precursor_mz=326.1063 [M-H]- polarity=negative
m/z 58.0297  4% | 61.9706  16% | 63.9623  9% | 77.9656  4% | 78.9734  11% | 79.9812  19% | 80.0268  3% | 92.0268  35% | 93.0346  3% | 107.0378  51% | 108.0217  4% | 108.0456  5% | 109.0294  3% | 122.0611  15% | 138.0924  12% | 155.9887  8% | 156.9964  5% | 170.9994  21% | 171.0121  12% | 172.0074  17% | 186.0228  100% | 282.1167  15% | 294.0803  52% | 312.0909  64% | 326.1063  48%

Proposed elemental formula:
C15H21NO5S
Deduce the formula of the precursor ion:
C15H20NO5S-
Which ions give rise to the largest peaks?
312.0909 C14H18NO5S-, 294.0803 C14H16NO4S-, 186.0228 C7H8NO3S-
What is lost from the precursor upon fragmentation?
CH4O (methanol) to 294.0803
functional_groups:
carboxylic acid; methoxy; sulfonamide; benzene ring; piperidine
Give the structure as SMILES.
c1ccc(OC)cc1S(=O)(=O)N1CCC(CCC(=O)O)CC1
Instrument:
Orbitrap ID-X, MSn scans merged into one pseudo-MS2
Collision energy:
NCE 20/30/40/60 merged
